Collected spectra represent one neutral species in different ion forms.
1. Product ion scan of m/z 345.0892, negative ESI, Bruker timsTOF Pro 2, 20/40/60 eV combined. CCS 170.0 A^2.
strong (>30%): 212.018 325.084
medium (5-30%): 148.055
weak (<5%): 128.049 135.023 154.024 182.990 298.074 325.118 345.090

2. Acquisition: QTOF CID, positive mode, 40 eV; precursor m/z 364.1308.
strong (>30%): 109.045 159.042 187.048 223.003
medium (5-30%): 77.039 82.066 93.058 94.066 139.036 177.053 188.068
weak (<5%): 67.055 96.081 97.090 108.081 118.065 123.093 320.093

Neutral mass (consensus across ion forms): 346.0965 from 345.0892 as [M-H]-; 346.0970 from 364.1308 as [M+NH4]+
Based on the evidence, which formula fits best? C15H17F3N2O2S
Determine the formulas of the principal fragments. from the [M-H]- precursor, 325.084 C15H15F2N2O2S-, 298.074 C14H14F2NO2S-, 212.018 C9H7FNO2S-
Compound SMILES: C(C)(C#N)(C1CC1)N(C)S(=O)(=O)c1ccc(CC(F)(F)F)cc1
Best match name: N-(1-cyano-1-cyclopropylethyl)-N-methyl-4-(2,2,2-trifluoroethyl)benzene-1-sulfonamide
